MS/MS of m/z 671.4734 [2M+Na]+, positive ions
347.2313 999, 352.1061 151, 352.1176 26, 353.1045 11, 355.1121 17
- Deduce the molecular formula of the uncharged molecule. C18H32N2O3
- Sum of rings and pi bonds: 4
- MS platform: Bruker timsTOF Pro 2
- Energy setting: 20 eV
- Collision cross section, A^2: 266.0
